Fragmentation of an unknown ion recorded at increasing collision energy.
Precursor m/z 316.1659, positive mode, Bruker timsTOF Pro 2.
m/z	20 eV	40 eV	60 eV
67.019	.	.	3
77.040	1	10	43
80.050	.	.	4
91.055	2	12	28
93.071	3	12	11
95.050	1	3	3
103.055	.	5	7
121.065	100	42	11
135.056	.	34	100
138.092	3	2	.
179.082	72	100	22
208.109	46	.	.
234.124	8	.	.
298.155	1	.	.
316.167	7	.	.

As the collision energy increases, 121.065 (C8H9O+) gives way to 135.056 (C7H7N2O+) as the dominant ion.
- PRECURSOR_TYPE: [M+H]+
- So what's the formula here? C17H21N3O3
- Structure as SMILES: CC1Cc2c(C(=O)N3CCCc4occc4C3)n[nH]c2C(C)O1
- Compound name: rac-(5R,7S)-3-{4H,5H,6H,7H,8H-furo[3,2-c]azepine-5-carbonyl}-5,7-dimethyl-1H,4H,5H,7H-pyrano[3,4-c]pyrazole
